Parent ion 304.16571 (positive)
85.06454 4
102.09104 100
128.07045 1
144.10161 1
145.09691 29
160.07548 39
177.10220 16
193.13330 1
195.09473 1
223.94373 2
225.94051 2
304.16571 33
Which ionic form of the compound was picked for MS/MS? [M+H]+
Formula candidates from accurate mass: C16H21N3O3 (+0.5 ppm), C9H21N9OS (-1.8 ppm), C11H21F4N3O2 (+4.8 ppm); 12 CHNOPSFCl formulas within 5 ppm
Which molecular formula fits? C16H21N3O3
Key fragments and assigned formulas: 177.10220 C10H13N2O+; 160.07548 C10H10NO+; 145.09691 C6H13N2O2+; 102.09104 C5H12NO+; 85.06454 C5H9O+
Tentative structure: O=C(NCC1CCCO1)NC1CC(=O)N(c2ccccc2)C1
Which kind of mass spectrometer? Orbitrap ID-X
Which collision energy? NCE 15%
